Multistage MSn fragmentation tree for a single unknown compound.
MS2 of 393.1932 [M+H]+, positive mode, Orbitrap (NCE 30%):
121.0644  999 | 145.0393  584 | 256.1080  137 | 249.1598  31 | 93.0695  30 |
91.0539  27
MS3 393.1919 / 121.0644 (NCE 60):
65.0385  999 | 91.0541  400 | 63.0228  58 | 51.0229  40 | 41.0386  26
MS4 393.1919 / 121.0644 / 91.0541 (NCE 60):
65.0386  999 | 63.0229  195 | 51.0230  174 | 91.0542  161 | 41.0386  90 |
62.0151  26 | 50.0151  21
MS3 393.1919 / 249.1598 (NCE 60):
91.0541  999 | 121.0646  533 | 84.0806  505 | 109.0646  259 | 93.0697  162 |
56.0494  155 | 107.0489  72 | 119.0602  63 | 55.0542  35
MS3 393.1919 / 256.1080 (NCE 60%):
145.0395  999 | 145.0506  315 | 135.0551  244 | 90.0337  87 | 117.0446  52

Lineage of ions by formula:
C22H25N4O3+, minus C14H16N4O2 gives C8H9O+, minus CH2O gives C7H7+
C22H25N4O3+, minus C8H4N2O gives C14H21N2O2+
C22H25N4O3+, minus C8H11NO gives C14H14N3O2+
Which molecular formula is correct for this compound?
C22H24N4O3
Annotated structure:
COc1ccccc1CNC(=O)C1CCCN(C(=O)c2ccc3[nH]ncc3c2)C1
